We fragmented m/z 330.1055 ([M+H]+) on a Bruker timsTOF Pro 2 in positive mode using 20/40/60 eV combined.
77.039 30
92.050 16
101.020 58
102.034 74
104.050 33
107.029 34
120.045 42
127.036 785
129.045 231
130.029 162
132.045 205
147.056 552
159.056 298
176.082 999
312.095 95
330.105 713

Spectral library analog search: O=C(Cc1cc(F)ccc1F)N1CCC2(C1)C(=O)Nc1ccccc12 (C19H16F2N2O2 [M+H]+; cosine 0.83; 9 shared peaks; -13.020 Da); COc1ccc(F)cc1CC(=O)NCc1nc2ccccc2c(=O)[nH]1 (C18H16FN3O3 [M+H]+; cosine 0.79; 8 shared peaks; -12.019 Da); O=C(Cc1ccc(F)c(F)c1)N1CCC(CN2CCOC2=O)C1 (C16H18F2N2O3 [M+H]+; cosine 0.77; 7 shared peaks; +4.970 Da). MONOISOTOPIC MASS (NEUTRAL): 329.0976. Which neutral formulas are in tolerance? C19H17ClFNO (-0.1 ppm), C17H13F2N3O2 (+1.9 ppm), C14H20ClN3O2S (+5.3 ppm), C11H16ClN7O3 (-6.4 ppm); 62 CHNOPSFCl formulas within 10 ppm. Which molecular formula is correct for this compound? C17H13F2N3O2. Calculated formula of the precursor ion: C17H14F2N3O2+. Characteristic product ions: 77.039 = phenyl. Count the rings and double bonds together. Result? 12. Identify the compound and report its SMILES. O=C(Cc1ccc(F)c(F)c1)NCc1nc2ccccc2c(=O)[nH]1. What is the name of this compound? 2-(3,4-difluorophenyl)-N-[(4-oxo-3,4-dihydroquinazolin-2-yl)methyl]acetamide.
